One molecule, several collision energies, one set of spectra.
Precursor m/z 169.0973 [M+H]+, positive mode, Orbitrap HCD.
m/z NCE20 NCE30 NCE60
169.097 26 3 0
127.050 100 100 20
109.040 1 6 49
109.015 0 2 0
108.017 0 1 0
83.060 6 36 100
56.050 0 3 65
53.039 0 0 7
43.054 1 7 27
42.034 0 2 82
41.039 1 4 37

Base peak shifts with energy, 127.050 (C5H7N2O2+) first, then 83.060 (C4H7N2+) at the top of the ramp.
Q: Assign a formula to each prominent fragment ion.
127.050 C5H7N2O2+; 109.040 C5H5N2O+; 83.060 C4H7N2+; 43.054 C3H7+; 41.039 C3H5+
Proposed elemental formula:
C8H12N2O2
Report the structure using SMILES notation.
Cc1c(C(=O)O)cnn1C(C)C
